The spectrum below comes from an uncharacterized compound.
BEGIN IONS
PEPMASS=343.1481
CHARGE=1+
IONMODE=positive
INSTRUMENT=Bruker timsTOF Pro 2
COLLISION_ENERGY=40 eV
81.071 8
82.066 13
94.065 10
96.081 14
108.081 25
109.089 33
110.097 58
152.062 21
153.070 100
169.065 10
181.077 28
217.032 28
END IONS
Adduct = [M+H]+
Formula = C19H22N2O2S
Smiles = O=S(=O)(NC1CC12CCNCC2)c1ccc(-c2ccccc2)cc1
Name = N-{6-azaspiro[2.5]octan-1-yl}-[1,1'-biphenyl]-4-sulfonamide
